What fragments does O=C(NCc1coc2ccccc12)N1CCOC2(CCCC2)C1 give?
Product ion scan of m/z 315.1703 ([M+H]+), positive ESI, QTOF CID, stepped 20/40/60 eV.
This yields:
1) 77.0394:11.3
2) 79.0550:9.6
3) 81.0707:24.1
4) 99.0813:6.5
5) 103.0551:17.7
6) 131.0497:75.8
7) 140.1080:3.1
8) 142.1231:100.0
9) 168.1025:33.9
10) 197.1289:17.6
11) 235.1080:3.5
12) 315.1709:28.2
CCS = 175.2
